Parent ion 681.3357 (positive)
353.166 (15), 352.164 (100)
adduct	[2M+Na]+
neutral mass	329.1739
formula	C18H23N3O3
instrument	Bruker timsTOF Pro 2
collision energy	60 eV
ccs	267.5
